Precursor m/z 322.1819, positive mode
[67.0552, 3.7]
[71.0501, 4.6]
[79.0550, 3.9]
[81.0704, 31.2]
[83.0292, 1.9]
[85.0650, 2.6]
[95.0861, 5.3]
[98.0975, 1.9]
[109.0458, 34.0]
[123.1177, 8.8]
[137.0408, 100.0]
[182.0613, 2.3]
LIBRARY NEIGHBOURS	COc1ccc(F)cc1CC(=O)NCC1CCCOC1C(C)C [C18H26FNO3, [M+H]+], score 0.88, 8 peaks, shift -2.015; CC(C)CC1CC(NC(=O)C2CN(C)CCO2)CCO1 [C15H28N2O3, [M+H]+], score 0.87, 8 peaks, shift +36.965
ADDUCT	[M+H]+
NEUTRAL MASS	321.1740
CANDIDATE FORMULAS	C15H25F2NO4 (-1.7 ppm), C18H24FNO3 (+1.9 ppm), C10H23N7O5 (-4.5 ppm), C16H21F2N5 (-5.8 ppm), C13H24F5NO2 (+5.9 ppm); 22 CHNOPSFCl formulas within 10 ppm
FORMULA	C18H24FNO3
FRAGMENTS	137.0408 C8H6FO+, 123.1177 C9H15+, 109.0458 C7H6F+, 95.0861 C7H11+, 81.0704 C6H9+
DIAGNOSTIC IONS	109.0458 = fluorobenzyl
RDBE	7
SMILES	C1c2cc(F)ccc2OC1C(=O)NCC(C)(C)C1CCCCO1
INSTRUMENT	Bruker timsTOF Pro 2
COLLISION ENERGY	40 eV
CCS	175.4
